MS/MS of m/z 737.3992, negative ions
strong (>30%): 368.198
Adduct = [2M-H]-
Formula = C21H27N3O3
Fragments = 368.198 C21H26N3O3-
Instrument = Bruker timsTOF Pro 2
Collision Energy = 40 eV
Ccs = 279.7
